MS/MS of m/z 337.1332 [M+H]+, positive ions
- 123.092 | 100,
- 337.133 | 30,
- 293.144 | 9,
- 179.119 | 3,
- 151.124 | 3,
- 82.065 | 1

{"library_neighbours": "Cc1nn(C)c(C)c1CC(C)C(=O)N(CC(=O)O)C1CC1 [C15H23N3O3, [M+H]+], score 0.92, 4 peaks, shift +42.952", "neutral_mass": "336.1256", "formula": "C15H20N4O3S", "fragments": "293.144 C14H21N4OS+; 179.119 C10H15N2O+; 151.124 C9H15N2+; 123.092 C7H11N2+", "smiles": "Cc1nn(C)c(C)c1CC(C)C(=O)NCc1nc(C(=O)O)cs1", "instrument": "Bruker timsTOF Pro 2", "collision_energy": "stepped 20/40/60 eV", "ccs": "168.5"}
